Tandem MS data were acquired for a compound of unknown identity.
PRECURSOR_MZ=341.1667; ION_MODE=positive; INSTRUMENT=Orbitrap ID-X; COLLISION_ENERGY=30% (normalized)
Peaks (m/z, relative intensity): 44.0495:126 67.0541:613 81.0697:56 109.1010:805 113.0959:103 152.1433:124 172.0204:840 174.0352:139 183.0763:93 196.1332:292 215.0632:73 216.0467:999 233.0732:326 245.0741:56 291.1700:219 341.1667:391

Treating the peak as [M+H]+ leaves a neutral of 341.1667 - 1.0073 = 340.1594 Da.
24 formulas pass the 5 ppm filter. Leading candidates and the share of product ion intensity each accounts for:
C15H24F4N2S -0.6 ppm, 69%
C17H22F2N2O3 -1.3 ppm, 94%
C12H28N4O3S2 -2.5 ppm, 84%
C10H22F2N8OS -3.3 ppm, 74%
Anyone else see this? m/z 291.1700 fits C16H23N2O3+ from C17H22F2N2O3 but nothing from C12H28N4O3S2.
Top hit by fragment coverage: C17H22F2N2O3 [-1.3 ppm, RDBE 7]
Breaking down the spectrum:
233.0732 C9H11F2N2O3+, loss of C8H12
216.0467 C9H8F2NO3+, loss of C8H15N
172.0204 C7H4F2NO2+, loss of C10H19NO
109.1010 C8H13+, loss of C9H10F2N2O3
67.0541 C5H7+, loss of C12H16F2N2O3
Conclusion: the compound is O=C(c1ccc(OC(F)F)nc1)N1CCOC2(CCCCCC2)C1, formula C17H22F2N2O3.
